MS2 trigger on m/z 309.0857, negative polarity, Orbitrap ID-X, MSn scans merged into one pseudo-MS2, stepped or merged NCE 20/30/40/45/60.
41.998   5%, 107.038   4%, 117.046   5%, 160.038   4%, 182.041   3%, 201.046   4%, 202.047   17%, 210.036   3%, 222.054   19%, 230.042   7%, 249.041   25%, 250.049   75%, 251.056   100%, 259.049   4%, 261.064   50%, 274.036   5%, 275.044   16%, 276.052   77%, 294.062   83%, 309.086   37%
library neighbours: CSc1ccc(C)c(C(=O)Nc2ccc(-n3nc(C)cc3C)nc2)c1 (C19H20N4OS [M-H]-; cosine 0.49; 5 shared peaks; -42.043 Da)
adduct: [M-H]-
neutral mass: 310.0929
candidate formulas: C15H13F3N2O2 (+0.2 ppm), C11H19ClN2O6 (-0.6 ppm), C9H19Cl2F3N4 (-2.9 ppm), C12H15ClN6O2 (-4.9 ppm); 31 CHNOPSFCl formulas within 5 ppm
formula: C15H13F3N2O2
neutral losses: CH3 (a methyl radical) to 294.062
diagnostic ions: 41.998 = cyanate
smiles: COc1ccc(Nc2cccc(C(F)(F)F)c2)c(C(N)=O)c1
